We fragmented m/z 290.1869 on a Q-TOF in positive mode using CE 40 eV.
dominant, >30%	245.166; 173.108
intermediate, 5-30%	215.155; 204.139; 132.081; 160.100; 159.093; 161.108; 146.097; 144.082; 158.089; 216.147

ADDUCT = [M+H]+
CANDIDATE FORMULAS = C13H24FN3O3 (-1.9 ppm), C16H23N3O2 (+2.1 ppm), C11H24ClN7 (+5.0 ppm), C9H20FN9O (+7.4 ppm), C13H27N3O2S (-9.6 ppm); 9 CHNOPSFCl formulas within 10 ppm
FORMULA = C16H23N3O2
PRECURSOR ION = C16H24N3O2+
NEUTRAL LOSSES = CH3NO (formamide (or NH3 + CO)) to 245.166
SMILES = CC1(CNc2ccc3c(c2)CN(CC(N)=O)CC3)COC1
